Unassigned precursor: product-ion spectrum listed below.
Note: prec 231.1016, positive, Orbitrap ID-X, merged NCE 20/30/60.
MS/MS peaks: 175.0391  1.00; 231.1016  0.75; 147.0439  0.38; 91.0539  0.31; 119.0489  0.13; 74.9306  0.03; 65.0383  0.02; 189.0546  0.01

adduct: [M+H]+
precursor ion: C14H15O3+
formula: C14H14O3
class: Coumarins and derivatives
smiles: CC1(C)CCc2c(ccc3ccc(=O)oc23)O1
name: Dihydroseselin
